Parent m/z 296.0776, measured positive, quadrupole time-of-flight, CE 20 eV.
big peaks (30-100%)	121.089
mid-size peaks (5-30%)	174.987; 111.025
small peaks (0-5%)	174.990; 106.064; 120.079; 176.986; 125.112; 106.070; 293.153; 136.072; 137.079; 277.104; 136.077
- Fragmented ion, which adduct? [M+H]+
- Monoisotopic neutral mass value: 295.0701
- Identify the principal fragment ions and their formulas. 174.990 C6H7O2S2+, 121.089 C8H11N+, 120.079 C8H10N+, 111.025 C6H7S+, 106.064 C7H8N+
- Give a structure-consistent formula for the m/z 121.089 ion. C8H11N+
- What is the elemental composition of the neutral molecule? C14H17NO2S2
- Molecular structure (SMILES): CCc1ccccc1NS(=O)(=O)c1cc(C)sc1C
